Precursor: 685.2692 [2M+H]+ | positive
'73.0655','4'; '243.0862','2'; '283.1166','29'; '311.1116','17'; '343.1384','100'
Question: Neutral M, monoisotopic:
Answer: 342.1304
Question: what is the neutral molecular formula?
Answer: C15H17F3N4O2
Question: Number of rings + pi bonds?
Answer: 8
Question: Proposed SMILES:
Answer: FC(F)(F)c1cc(NC(=O)C(C)(C)OC)cc(-c2n[nH]c(C)n2)c1
Question: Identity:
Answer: 2-methoxy-2-methyl-N-[3-(5-methyl-1H-1,2,4-triazol-3-yl)-5-(trifluoromethyl)phenyl]propanamide
Question: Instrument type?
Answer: Bruker timsTOF Pro 2
Question: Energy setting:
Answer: 20/40/60 eV combined
Question: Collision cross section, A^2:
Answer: 243.6
